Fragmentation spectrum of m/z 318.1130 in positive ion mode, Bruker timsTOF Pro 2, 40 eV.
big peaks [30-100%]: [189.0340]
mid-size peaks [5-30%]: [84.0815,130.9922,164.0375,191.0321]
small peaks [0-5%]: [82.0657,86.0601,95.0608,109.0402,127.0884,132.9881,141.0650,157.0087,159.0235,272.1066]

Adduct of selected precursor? [M+H]+. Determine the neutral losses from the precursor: CH2O2 (formic acid (or H2O + CO)) to 272.1066. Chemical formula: C12H19N3O5S. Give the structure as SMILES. COCCn1cc(S(=O)(=O)N2CCCCC2C(=O)O)cn1.
